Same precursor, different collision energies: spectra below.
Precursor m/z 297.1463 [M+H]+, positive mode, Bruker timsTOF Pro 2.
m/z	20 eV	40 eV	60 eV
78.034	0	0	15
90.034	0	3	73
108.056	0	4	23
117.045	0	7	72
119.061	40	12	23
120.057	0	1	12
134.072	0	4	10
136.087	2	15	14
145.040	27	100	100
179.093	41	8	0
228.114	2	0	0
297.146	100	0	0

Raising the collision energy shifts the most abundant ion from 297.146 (C15H17N6O+) to 145.040 (C8H5N2O+).
What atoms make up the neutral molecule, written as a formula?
C15H16N6O
Give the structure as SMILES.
O=C(c1cnc2ccccn12)N1CCCCC1c1nc[nH]n1
Name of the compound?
1-{imidazo[1,2-a]pyridine-3-carbonyl}-2-(1H-1,2,4-triazol-3-yl)piperidine
